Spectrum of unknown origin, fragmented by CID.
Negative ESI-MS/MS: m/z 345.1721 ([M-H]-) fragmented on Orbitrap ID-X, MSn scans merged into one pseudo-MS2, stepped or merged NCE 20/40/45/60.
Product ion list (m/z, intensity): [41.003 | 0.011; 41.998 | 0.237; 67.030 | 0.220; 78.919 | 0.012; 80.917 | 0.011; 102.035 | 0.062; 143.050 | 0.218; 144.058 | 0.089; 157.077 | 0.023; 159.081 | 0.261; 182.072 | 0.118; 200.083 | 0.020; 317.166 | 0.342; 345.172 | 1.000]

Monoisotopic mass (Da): 346.1794
Diagnostic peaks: 41.998 = cyanate
What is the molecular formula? C21H22N4O
Give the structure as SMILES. CC(C)c1ccc(C=NNC(=O)c2cccc(Cn3cccn3)c2)cc1
